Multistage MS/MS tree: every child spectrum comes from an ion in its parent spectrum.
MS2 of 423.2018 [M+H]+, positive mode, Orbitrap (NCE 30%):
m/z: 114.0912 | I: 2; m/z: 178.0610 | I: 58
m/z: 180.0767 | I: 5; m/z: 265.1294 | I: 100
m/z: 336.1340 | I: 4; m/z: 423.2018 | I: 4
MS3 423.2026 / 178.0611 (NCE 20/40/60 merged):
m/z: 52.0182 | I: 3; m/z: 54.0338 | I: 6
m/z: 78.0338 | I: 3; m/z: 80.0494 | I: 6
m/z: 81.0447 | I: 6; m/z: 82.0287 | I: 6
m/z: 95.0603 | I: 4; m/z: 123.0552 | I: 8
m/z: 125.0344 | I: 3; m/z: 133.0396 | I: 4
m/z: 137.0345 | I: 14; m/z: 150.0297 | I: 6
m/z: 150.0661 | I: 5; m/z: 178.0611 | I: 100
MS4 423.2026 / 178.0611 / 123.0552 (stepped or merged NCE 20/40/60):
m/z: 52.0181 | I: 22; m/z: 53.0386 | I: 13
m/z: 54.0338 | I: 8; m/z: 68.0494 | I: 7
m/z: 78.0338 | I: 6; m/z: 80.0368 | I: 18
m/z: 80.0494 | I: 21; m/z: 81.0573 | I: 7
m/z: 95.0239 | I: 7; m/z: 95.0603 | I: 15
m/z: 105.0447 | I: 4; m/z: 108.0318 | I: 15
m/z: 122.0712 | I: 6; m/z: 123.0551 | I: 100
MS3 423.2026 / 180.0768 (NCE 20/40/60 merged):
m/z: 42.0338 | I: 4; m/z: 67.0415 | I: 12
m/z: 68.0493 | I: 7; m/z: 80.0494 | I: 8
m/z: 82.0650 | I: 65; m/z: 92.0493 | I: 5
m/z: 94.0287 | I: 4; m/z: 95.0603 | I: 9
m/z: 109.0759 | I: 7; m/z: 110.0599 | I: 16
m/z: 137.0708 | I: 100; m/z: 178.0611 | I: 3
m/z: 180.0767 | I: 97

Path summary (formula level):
C23H27N4O4+, minus C15H19NO2 gives C8H8N3O2+, minus C2HNO gives C6H7N2O+
C23H27N4O4+, minus C15H17NO2 gives C8H10N3O2+
1. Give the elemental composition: C23H26N4O4
2. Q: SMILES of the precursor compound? COc1ccc2ccccc2c1C1NC(=O)NC2=C1C(=O)N(CCN1CCOCC1)C2
